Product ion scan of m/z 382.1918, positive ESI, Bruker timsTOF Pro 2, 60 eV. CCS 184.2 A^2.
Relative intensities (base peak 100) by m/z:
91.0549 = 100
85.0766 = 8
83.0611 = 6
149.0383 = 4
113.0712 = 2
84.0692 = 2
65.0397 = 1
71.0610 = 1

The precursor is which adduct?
[M+H]+
Composition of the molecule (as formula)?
C17H27N5O3S
Structure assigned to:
4-(4-benzylpiperazine-1-carbonyl)-N-methylpiperazine-1-sulfonamide
SMILES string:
CNS(=O)(=O)N1CCN(C(=O)N2CCN(Cc3ccccc3)CC2)CC1
